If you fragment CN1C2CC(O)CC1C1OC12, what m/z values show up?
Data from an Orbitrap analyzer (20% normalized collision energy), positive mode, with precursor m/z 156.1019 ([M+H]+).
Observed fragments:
84.080 [0.16] [C5H10N+]
98.060 [0.03] [C5H8NO+]
156.102 [1.00] [C8H14NO2+]
